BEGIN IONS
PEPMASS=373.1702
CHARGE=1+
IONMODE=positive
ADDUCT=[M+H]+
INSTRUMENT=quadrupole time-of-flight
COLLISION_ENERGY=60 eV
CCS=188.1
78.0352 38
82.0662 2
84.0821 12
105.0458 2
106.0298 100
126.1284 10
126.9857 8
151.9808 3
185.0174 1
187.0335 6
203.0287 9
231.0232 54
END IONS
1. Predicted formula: C19H24N4O2S
2. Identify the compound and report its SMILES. CC(C)N1CCC(NC(=O)c2sccc2NC(=O)c2ccncc2)CC1
